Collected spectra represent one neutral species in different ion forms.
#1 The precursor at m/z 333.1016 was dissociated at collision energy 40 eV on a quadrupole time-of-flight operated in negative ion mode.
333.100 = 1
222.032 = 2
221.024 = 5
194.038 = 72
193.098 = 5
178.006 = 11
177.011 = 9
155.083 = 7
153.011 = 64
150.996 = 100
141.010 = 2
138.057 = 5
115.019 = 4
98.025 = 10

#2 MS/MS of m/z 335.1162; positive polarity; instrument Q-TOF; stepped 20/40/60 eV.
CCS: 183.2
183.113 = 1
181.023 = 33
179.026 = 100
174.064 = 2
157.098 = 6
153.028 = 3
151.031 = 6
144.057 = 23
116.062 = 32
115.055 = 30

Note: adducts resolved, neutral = 334.1089 from 333.1016 as [M-H]-, 334.1089 from 335.1162 as [M+H]+.
1. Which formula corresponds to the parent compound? C17H19ClN2O3
2. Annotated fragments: from the [M-H]- precursor, 194.038 C10H9ClNO-; 178.006 C9H5ClNO-; 153.011 C8H6ClO-; 150.996 C8H4ClO-; 98.025 C4H4NO2-
3. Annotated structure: c1(C(C)NC(=O)C2CC(=O)N(CC)C2)cc2cc(Cl)ccc2o1
